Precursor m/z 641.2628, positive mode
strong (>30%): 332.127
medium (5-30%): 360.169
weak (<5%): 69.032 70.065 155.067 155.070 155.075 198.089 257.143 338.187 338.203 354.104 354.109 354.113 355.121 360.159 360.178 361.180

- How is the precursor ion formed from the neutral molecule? [2M+Na]+
- Which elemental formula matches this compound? C19H19NO3
- Propose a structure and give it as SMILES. O=C(NC(C(=O)O)c1ccccc1)C1CCc2ccccc2C1
- Instrument: Bruker timsTOF Pro 2
- Collision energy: 40 eV
- Collision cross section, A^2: 244.0
